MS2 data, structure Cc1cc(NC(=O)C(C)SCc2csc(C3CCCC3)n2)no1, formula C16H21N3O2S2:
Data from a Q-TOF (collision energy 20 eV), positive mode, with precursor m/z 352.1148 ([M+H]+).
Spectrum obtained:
166.069 56 = C9H12NS+,
168.065 3,
198.041 2 = C9H12NS2+,
226.073 64 = C11H16NS2+,
228.069 7,
254.067 27 = C12H16NOS2+,
256.064 4,
352.115 100 = C16H22N3O2S2+
